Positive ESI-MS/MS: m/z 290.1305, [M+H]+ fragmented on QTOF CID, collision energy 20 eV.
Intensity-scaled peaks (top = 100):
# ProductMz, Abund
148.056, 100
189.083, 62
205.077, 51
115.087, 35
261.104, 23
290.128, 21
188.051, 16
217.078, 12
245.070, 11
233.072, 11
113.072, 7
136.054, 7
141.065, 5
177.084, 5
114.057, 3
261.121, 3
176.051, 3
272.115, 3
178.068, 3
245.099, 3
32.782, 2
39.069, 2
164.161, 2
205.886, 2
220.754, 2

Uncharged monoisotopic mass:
289.1227
Precursor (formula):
C15H17FN3O2+
Predicted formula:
C15H16FN3O2
What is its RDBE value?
9
Predicted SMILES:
CCN1CN(C(=O)Cc2c[nH]c3ccc(F)cc23)CC1=O
